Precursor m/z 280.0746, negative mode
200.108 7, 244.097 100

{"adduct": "[M+Cl]-", "candidate_formulas": "C14H15NO3 (0.0 ppm), C12H17F2NS (+0.9 ppm), C7H15N7OS (-2.8 ppm), C8H16N5O2P (+4.2 ppm); 8 CHNOPSFCl formulas within 5 ppm", "formula": "C14H15NO3", "fragments": "244.097 C14H14NO3-; 200.108 C13H14NO-", "smiles": "C1(C(=O)Nc2ccc(C)c(C(=O)O)c2)CC=CC1", "instrument": "Orbitrap ID-X", "collision_energy": "15% (normalized)"}
